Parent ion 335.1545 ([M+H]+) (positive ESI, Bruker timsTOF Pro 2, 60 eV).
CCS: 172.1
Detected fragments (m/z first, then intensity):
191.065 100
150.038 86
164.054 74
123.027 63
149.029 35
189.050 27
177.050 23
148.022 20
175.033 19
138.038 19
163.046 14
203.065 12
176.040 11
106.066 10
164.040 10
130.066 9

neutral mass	334.1463
precursor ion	C16H23N4O2S+
fragments	191.065 C10H11N2S+; 189.050 C10H9N2S+; 177.050 C9H9N2S+; 150.038 C8H8NS+; 149.029 C8H7NS+
formula	C16H22N4O2S
rdbe	8
groups	amide, tertiary amine, aniline nitrogen, benzene ring, morpholine, thiazole
smiles	Cc1cccc2sc(N3CCOC(CN(C)CC(N)=O)C3)nc12
